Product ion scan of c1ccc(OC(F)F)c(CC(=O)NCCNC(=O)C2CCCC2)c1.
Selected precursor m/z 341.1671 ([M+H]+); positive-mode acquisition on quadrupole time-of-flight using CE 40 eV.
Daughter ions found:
(69.0705,5) <C5H9+> / (97.0655,2) <C6H9O+> / (105.0707,5) / (109.0452,6) <C7H6F+> / (132.0813,16) <C9H10N+> / (133.0658,2) / (139.1235,3) <C8H15N2+> / (140.1077,100) <C8H14NO+> / (145.0290,17) / (157.0463,9) <C8H7F2O+> / (160.0768,17) / (177.1025,9) <C10H13N2O+> / (187.0876,9) / (188.0717,31) / (205.0981,5) / (207.0936,4) / (208.0778,38) / (227.0991,8) <C11H13F2N2O+> / (228.0844,41) <C11H12F2NO2+>
